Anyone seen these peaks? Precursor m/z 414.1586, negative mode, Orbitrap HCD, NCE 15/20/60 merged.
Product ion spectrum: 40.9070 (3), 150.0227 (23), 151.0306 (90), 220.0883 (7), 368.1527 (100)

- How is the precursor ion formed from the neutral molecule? [M+HCOO]-
- State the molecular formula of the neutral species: C19H20FN5O2
- Translate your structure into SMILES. c12nc(NC3CCN(C(=O)c4n[nH]c5c4CCCC5)C3)oc1cccc2F
